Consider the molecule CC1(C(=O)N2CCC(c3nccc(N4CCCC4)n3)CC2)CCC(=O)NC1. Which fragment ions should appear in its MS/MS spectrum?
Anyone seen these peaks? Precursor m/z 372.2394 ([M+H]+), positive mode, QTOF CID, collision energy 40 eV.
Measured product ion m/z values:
mz|height
69.0697|3
84.0810|3
112.0761|45
216.1497|20
231.1606|12
233.1768|100
245.1754|9
259.1565|4
315.2178|10
343.2131|14
372.2404|80
Ion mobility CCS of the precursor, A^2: 190.0
